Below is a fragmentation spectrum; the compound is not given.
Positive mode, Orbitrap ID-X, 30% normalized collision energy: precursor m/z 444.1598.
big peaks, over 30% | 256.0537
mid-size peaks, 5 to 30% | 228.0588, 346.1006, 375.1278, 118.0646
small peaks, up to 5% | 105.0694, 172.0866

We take [M+H]+, so the intact neutral weighs 444.1598 - 1.0073 = 443.1525 Da.
Of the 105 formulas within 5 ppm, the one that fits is C23H21N7OS (-0.7 ppm, RDBE 17).
Taking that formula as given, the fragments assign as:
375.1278 C21H19N4OS+, loss of C2H3N3
346.1006 C20H16N3OS+, loss of C3H6N4
256.0537 C13H10N3OS+, loss of C10H12N4
228.0588 C12H10N3S+, loss of C11H12N4O
118.0646 C8H8N+, loss of C15H14N6OS
The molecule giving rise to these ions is Cc1nn(C)c2nc(-c3cccs3)cc(C(=O)NCc3ccccc3Cn3cncn3)c12 (C23H21N7OS).
